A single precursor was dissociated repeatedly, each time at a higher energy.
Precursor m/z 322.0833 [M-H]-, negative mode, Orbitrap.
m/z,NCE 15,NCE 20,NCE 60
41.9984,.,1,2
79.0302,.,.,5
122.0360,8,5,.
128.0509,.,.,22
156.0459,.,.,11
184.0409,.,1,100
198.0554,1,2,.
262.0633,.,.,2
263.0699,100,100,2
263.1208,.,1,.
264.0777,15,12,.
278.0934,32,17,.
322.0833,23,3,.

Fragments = 278.0934 C16H12N3O2-, 264.0777 C15H10N3O2-, 184.0409 C11H6NO2-, 156.0459 C10H6NO-, 128.0509 C9H6N-
Formula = C17H13N3O4
Smiles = O=C(O)COc1ccc(NC(=O)c2ccnnc2)c2ccccc12
